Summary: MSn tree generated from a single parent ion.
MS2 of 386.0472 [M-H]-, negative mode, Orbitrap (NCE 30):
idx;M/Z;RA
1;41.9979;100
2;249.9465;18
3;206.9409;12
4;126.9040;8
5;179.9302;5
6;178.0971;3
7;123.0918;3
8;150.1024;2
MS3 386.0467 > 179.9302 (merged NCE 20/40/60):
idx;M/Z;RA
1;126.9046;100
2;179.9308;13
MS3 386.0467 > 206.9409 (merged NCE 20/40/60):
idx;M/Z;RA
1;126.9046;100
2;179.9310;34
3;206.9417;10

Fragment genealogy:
C13H17IN5O- -(C9H13N3O)-> C4H4IN2-
FORMULA: C13H18IN5O
SMILES: Cn1ncc(I)c1C(=O)NCc1cc(C(C)(C)C)n[nH]1
